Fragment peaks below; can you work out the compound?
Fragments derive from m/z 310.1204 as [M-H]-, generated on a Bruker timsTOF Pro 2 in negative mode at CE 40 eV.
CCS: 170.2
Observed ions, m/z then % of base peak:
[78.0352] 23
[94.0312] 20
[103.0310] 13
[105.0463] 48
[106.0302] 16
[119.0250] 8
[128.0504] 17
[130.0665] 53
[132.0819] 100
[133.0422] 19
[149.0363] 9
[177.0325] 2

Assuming [M-H]-, subtracting the adduct gives 310.1204 + 1.0073 = 311.1277 Da for the neutral.
Mass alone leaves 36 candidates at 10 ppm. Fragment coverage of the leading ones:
C10H17N9OS 0.0 ppm, 100%
C14H18FN3O4 -1.5 ppm, 100%
C17H17N3O3 +2.2 ppm, 100%
Tied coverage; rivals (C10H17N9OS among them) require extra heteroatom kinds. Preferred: C17H17N3O3, +2.2 ppm, RDBE 11.
Can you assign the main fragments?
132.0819 C9H10N-, loss of C8H6N2O3
130.0665 C9H8N-, loss of C8H8N2O3
105.0463 C6H5N2-, loss of C11H11NO3
94.0312 C5H4NO-, loss of C12H12N2O2
78.0352 C5H4N-, loss of C12H12N2O3
Product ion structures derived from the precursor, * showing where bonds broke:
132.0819 *N1CCCc2ccccc21
130.0665 *N1CCCc2ccccc21
94.0312 *c1cccnc1O
78.0352 *c1cccnc1*
Record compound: 2-hydroxy-N-[2-oxo-2-(1,2,3,4-tetrahydroquinolin-1-yl)ethyl]pyridine-3-carboxamide [C17H17N3O3] O=C(NCC(=O)N1CCCc2ccccc21)c1cccnc1O
